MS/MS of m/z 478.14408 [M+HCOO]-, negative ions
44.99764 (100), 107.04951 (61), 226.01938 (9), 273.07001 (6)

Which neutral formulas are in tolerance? C24H23N3O3S (-0.3 ppm), C12H24FN5O11 (+0.6 ppm), C16H33ClNO6PS (+0.9 ppm), C12H26F2N7O4PS (-3.2 ppm); 98 CHNOPSFCl formulas within 5 ppm
MolecularFormula: C24H23N3O3S
Notes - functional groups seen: amide, lactam, benzene ring, pyridine
Putative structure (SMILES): CCN1C(=O)c2cccnc2Sc2cc(CNC(=O)COc3cccc(C)c3)ccc21
Putative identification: N-[(6-ETHYL-5-OXO-5,6-DIHYDROPYRIDO[2,3-B][1,5]BENZOTHIAZEPIN-9-YL)METHYL]-2-(3-METHYLPHENOXY)ACETAMIDE
MS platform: Orbitrap ID-X
Energy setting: NCE 60%
